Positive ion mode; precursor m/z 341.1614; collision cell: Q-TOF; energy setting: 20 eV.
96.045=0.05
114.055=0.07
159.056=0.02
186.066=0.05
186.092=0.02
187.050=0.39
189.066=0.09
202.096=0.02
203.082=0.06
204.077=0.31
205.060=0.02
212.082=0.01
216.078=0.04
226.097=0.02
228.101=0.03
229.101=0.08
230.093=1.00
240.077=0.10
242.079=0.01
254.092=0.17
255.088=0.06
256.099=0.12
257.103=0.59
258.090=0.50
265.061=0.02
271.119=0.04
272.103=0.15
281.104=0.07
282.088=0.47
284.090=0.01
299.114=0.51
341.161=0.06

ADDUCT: [M+H]+
CANDIDATE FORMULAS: C18H20N4O3 (+1.7 ppm), C16H17FN8 (-5.6 ppm), C12H25ClN4O5 (+8.2 ppm), C13H18F2N8O (-8.9 ppm), C16H30Cl2O3 (-9.0 ppm); 49 CHNOPSFCl formulas within 10 ppm
FORMULA: C18H20N4O3
FRAGMENTS: 299.114 C15H15N4O3+; 257.103 C13H13N4O2+; 230.093 C12H12N3O2+
NEUTRAL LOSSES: C3H6 (propene) to 299.114
SMILES: Cc1noc(C)c1NC(=O)c1cc(C2CC2)nc2onc(C(C)C)c12
